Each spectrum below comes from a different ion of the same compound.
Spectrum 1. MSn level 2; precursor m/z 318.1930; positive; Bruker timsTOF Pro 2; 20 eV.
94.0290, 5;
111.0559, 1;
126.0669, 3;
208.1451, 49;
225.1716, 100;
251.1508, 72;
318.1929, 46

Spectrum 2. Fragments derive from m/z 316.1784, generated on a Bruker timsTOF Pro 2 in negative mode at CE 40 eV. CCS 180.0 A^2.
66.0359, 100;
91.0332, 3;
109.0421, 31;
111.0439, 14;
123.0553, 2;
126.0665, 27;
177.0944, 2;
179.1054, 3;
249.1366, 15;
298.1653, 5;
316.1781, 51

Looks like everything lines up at 317.1857 from 318.1930 as [M+H]+, 317.1857 from 316.1784 as [M-H]- neutral.
FORMULA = C16H23N5O2
FRAGMENTS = from the [M-H]- precursor, 298.1653 C16H20N5O-, 249.1366 C12H17N4O2-, 126.0665 C5H8N3O-, 109.0421 C5H5N2O-, 66.0359 C4H4N-
SMILES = Cn1nc(CC2CCCCC2NC(=O)c2ccc[nH]2)n(C)c1=O
